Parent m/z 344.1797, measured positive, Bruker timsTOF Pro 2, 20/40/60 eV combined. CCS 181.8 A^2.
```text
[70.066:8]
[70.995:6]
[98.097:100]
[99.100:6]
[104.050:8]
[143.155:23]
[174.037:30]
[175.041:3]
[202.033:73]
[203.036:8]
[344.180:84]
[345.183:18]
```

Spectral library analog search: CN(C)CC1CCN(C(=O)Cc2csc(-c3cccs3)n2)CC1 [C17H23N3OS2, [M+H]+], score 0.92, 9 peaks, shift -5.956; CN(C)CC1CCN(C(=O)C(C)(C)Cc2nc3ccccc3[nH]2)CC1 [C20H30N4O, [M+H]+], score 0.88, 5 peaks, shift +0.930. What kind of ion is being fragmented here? [M+H]+. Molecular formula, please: C19H25N3OS. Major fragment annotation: 202.033 C11H8NOS+, 174.037 C10H8NS+, 143.155 C8H19N2+, 98.097 C6H12N+, 70.066 C4H8N+. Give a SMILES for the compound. C1CC(N(CC)C(=O)Cc2csc(-c3ccccc3)n2)CCN1C. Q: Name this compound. N-ethyl-N-(1-methylpiperidin-4-yl)-2-(2-phenyl-1,3-thiazol-4-yl)acetamide.
